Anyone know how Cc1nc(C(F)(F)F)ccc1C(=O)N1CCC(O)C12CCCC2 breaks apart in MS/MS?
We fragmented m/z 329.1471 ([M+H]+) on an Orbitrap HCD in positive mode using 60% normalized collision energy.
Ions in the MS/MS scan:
peak_mz: [188.0315, 160.0365, 79.0539, 190.0471, 178.0473, 140.0303, 170.0410, 186.0359, 55.0540, 168.0253, 91.0539, 158.0409, 176.0516, 217.0581, 107.0852, 81.0695, 142.0460, 169.0570, 95.0488, 215.0623]
y: [100, 61, 54, 34, 33, 17, 17, 15, 7, 6, 6, 5, 4, 4, 4, 4, 3, 3, 3, 3]
